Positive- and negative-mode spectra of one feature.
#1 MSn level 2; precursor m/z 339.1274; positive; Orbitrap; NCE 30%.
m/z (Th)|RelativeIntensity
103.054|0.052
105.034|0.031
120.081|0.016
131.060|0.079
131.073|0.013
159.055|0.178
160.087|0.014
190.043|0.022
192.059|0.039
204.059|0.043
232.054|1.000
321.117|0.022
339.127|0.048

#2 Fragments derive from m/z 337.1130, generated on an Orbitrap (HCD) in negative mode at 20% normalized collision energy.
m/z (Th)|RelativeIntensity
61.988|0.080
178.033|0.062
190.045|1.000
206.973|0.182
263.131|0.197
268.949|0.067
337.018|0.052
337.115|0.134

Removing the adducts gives 338.1201 from 339.1274 as [M+H]+; 338.1203 from 337.1130 as [M-H]-.
{"formula": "C18H18N4OS", "fragments": "from the [M+H]+ precursor, 232.054 C11H10N3OS+, 204.059 C10H10N3S+, 192.059 C9H10N3S+, 105.034 C7H5O+", "smiles": "Cc1ccc(NC(=O)CSc2nnc(-c3ccccc3)n2C)cc1"}
